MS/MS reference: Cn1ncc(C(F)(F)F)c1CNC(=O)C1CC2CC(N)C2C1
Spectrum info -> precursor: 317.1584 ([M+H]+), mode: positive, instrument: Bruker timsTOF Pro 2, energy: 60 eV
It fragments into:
69.0143 3
77.0394 100
91.0530 19 "C7H7+"
93.0705 14
113.0513 91 "C5H6FN2+"
113.0546 18
119.0866 12
120.0549 16 "C6H6N3+"
123.0302 26
140.0608 13 "C6H7FN3+"
163.0447 48
163.0494 52 "C6H6F3N2+"
Ion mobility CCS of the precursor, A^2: 190.6
